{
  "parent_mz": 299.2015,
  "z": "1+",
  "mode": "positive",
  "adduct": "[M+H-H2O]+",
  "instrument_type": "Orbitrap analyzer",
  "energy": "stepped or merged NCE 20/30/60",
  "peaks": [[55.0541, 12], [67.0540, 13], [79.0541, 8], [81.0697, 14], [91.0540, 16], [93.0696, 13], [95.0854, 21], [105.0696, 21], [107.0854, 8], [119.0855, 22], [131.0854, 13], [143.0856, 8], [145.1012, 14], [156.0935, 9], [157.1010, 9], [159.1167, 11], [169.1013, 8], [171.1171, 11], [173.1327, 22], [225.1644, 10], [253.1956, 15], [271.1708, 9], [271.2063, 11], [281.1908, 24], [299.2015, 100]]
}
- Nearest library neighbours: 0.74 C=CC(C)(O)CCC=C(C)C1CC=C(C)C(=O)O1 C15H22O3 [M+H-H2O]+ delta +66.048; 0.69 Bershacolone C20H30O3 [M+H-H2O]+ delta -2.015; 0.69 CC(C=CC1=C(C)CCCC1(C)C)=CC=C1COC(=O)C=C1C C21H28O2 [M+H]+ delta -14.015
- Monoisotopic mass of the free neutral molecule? 316.2038
- Possible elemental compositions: C17H29FO4 (-0.6 ppm), C13H28N6OS (+0.8 ppm), C20H28O3 (+3.0 ppm), C8H23F3N10 (-3.6 ppm), C18H25FN4 (-4.9 ppm); 7 CHNOPSFCl formulas within 5 ppm
- Empirical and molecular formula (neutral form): C20H28O3
- For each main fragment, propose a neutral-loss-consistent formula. 281.1908 C20H25O+; 271.2063 C19H27O+; 253.1956 C19H25+
- Name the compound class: Organic oxygen compounds > Organooxygen compounds > Alcohols and polyols
- SMILES: C1(O)C=C2C(=C)C(C)(CCC(C)=CCCC3(C)OC3C2=O)C1C
- Most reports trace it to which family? Didymellaceae
